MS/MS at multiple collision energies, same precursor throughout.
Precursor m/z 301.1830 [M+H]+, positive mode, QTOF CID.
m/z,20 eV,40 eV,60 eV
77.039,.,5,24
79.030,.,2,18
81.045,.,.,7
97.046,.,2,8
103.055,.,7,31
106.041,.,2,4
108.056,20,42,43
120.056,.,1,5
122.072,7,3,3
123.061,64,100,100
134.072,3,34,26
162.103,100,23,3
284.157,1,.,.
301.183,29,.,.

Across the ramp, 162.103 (C9H12N3+) is the base peak at the low end and 123.061 (C8H8F+) at the high end.
Based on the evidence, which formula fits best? C17H21FN4
Enter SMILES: Cc1cc(CNC2CCN(c3ncccn3)CC2)ccc1F
Name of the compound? N-[(4-fluoro-3-methylphenyl)methyl]-1-(pyrimidin-2-yl)piperidin-4-amine
